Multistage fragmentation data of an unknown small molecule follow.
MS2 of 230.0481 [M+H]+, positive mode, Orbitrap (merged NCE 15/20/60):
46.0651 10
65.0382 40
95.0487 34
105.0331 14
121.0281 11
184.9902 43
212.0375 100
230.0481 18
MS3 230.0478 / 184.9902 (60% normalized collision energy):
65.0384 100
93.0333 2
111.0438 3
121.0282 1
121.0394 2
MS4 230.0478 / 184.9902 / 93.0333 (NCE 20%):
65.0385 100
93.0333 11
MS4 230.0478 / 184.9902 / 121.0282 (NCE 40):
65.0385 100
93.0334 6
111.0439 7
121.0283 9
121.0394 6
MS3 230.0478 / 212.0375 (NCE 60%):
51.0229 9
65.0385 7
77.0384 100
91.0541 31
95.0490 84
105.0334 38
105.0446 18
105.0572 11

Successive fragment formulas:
C9H12NO4S+, minus C2H7N gives C7H5O4S+, minus CO3S gives C6H5O+
C9H12NO4S+, minus C2H7N gives C7H5O4S+, minus O2S gives C7H5O2+
C9H12NO4S+, minus H2O gives C9H10NO3S+
FORMULA	C9H11NO4S
NAME	2-(dimethylsulfamoyl)benzoic acid
SMILES	CN(C)S(=O)(=O)c1ccccc1C(=O)O
